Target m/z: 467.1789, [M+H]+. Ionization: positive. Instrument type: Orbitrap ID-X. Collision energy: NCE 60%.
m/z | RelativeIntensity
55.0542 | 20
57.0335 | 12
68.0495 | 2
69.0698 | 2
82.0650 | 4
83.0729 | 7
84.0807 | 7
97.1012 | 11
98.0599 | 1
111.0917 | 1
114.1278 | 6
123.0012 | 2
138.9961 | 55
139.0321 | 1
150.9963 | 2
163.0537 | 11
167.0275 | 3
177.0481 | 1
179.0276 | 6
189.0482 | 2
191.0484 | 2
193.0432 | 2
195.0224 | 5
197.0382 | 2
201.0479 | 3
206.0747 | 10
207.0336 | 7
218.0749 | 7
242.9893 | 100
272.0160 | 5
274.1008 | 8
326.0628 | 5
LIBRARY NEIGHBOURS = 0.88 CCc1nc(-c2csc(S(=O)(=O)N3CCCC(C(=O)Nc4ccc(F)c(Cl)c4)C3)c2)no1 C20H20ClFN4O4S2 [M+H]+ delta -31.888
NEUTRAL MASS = 466.1708
FORMULA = C21H30N4O4S2
CLASS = Organoheterocyclic compounds > Piperidines > Piperidinecarboxylic acids and derivatives
NAME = 1-{[4-(5-ETHYL-1,2,4-OXADIAZOL-3-YL)THIOPHEN-2-YL]SULFONYL}-N-(4-METHYLCYCLOHEXYL)PIPERIDINE-3-CARBOXAMIDE
SMILES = CCc1nc(-c2csc(S(=O)(=O)N3CCCC(C(=O)NC4CCC(C)CC4)C3)c2)no1
